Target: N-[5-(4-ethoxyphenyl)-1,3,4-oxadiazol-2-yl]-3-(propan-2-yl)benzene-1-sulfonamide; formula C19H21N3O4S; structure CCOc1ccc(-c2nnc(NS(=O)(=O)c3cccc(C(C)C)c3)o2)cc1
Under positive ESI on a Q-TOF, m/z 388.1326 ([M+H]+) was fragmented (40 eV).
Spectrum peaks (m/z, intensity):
91.055 = 0.51 / 103.054 = 0.03 / 117.070 = 0.09 / 119.086 = 0.59 / 121.029 = 0.06 / 122.036 = 0.03 / 134.048 = 0.27 / 147.092 = 0.06 / 149.060 = 0.05 / 162.079 = 0.08 / 177.054 = 1.00 / 205.085 = 0.49
Collision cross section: 201.6
